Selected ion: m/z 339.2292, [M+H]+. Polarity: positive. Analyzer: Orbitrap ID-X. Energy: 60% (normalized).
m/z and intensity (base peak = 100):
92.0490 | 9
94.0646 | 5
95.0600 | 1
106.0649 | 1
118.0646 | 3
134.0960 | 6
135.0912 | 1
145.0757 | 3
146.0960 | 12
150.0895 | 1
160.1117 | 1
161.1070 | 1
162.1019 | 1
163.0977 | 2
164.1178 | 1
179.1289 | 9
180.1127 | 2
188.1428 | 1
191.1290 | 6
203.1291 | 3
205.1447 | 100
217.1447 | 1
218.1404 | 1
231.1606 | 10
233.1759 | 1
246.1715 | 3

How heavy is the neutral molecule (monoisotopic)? 338.2219
What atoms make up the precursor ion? C19H27N6+
Peak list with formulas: 231.1606 C13H19N4+; 205.1447 C11H17N4+; 179.1289 C9H15N4+; 146.0960 C10H12N+; 92.0490 C6H6N+
Annotation, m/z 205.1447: C11H17N4+
Seeing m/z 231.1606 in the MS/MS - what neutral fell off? C6H8N2
Top-ranked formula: C19H26N6
Anyone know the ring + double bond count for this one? 10
Groups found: tertiary amine, pyridine, piperazine, pyrrolidine, pyrimidine
Putative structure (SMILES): Cc1cc(N2CCCC2)nc(N2CCN(Cc3cccnc3)CC2)n1
